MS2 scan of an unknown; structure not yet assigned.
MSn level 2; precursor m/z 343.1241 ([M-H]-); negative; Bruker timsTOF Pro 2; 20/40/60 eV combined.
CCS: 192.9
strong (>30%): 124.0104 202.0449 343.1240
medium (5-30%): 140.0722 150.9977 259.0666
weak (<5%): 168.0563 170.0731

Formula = C17H20N4O2S
Smiles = CCC(C)C(=O)NCC(=O)Nc1ccnc(Sc2ccccn2)c1
Name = 2-methyl-N-({[2-(pyridin-2-ylsulfanyl)pyridin-4-yl]carbamoyl}methyl)butanamide
